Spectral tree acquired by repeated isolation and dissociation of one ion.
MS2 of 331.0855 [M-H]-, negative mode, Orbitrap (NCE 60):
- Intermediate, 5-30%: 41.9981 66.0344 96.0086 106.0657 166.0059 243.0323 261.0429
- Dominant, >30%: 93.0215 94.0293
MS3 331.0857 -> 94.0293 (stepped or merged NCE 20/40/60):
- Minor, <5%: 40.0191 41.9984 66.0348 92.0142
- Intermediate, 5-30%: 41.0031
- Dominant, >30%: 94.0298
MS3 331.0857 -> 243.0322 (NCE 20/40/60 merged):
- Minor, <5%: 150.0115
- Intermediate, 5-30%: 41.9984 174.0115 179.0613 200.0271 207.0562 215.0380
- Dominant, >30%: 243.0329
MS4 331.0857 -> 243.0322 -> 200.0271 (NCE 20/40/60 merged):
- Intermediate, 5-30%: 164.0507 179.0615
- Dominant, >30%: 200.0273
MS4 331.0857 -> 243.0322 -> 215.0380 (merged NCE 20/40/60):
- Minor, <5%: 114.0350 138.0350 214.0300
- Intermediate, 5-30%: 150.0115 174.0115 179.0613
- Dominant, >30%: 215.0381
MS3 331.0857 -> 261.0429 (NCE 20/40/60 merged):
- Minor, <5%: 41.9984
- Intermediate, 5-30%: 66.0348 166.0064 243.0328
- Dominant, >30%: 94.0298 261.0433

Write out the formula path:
C17H16ClN2O3- -(C12H12ClNO2)-> C5H4NO-
C17H16ClN2O3- -(C4H8O2)-> C13H8ClN2O- -(CHNO)-> C12H7ClN-
C17H16ClN2O3- -(C4H8O2)-> C13H8ClN2O- -(CO)-> C12H8ClN2-
C17H16ClN2O3- -(C4H6O)-> C13H10ClN2O2-
Provide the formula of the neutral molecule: C17H17ClN2O3
What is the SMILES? Cc1ccc(Cl)cc1NC(=O)c1ccnc(OC2CCOC2)c1
